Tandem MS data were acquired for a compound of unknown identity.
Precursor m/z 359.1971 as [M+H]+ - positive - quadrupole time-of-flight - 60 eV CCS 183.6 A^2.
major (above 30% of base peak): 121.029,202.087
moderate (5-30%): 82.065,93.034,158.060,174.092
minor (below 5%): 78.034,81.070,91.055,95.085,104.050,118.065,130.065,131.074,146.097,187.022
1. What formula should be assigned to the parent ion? C20H27N2O4+
2. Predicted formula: C20H26N2O4
3. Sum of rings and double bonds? 9
4. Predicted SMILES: O=C(O)CCC1CCCN(C(=O)c2ccc(N3CCCCC3=O)cc2)C1
